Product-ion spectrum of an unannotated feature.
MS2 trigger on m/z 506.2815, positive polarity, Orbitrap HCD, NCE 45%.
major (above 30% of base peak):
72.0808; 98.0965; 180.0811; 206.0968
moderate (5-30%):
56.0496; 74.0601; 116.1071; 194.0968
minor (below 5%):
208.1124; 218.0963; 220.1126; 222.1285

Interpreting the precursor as [M+H]+ gives M = 506.2815 - 1.0073, i.e. 505.2742 Da.
Formula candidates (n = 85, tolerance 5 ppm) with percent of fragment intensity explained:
C30H36FN3O3 +0.3 ppm, 100%
C31H40NO3P -0.7 ppm, 100%
C32H40ClNO2 -1.1 ppm, 100%
C33H35N3O2 +2.6 ppm, 100%
Parsimony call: C33H35N3O2 (+2.6 ppm, RDBE 18) beats C30H36FN3O3, which covers the fragments equally but needs more heteroatom kinds.
Peak-by-peak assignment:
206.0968 C15H12N+, loss of C18H24N2O2
194.0968 C14H12N+, loss of C19H24N2O2
180.0811 C13H10N+, loss of C20H26N2O2
116.1071 C6H14NO+, loss of C27H22N2O
98.0965 C6H12N+, loss of C27H24N2O2
72.0808 C4H10N+, loss of C29H26N2O2
56.0496 C3H6N+, loss of C30H30N2O2
Annotation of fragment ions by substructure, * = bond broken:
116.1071 *CC(O)CNC(C)C
98.0965 *CC(*)CNC(C)C
72.0808 *CNC(C)C
56.0496 *NC(C)C
This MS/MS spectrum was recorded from CC(C)NCC(O)COC(Cn1c2ccccc2c2ccccc21)Cn1c2ccccc2c2ccccc21, which has the formula C33H35N3O2.
